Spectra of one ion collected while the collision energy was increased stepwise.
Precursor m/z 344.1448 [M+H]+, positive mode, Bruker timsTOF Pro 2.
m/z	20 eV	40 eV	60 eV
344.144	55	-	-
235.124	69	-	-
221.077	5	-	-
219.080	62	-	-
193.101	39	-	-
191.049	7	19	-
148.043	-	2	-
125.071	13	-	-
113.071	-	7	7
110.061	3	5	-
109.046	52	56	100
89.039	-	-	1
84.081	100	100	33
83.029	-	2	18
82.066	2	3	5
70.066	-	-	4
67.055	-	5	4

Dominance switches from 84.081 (C5H10N+) to 109.046 (C7H6F+) across the collision energy range.
fragments: 235.124 C13H16FN2O+, 219.080 C8H15N2O3S+, 125.071 C6H9N2O+, 109.046 C7H6F+, 84.081 C5H10N+
formula: C15H22FN3O3S
smiles: c1(CNC(=O)N2CCC(N(C)S(C)(=O)=O)CC2)ccc(F)cc1
